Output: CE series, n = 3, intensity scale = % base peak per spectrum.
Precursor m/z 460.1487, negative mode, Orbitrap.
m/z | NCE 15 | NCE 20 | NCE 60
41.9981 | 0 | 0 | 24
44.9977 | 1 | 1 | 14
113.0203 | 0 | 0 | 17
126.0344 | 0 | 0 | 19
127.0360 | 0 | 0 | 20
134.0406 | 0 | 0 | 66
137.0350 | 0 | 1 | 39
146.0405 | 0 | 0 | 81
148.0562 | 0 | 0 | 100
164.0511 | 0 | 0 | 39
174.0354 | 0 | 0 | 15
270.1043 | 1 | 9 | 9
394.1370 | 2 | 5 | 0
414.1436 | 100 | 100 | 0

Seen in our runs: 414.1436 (C22H19F3N3O2-) tops the low-energy scan, 148.0562 (C9H7FN-) tops the high-energy scan.
Q: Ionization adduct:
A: [M+HCOO]-
Q: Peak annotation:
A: 414.1436 C22H19F3N3O2-, 148.0562 C9H7FN-, 146.0405 C9H5FN-, 137.0350 C6H5N2O2-, 134.0406 C8H5FN-, 127.0360 C7H5F2-, 126.0344 C9H4N-, 113.0203 C6H3F2-
Q: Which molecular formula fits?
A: C22H20F3N3O2
Q: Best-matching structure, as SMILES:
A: O=C(Cc1c[nH]c2ccc(F)cc12)NC1CCCN(Cc2ccc(F)cc2F)C1=O
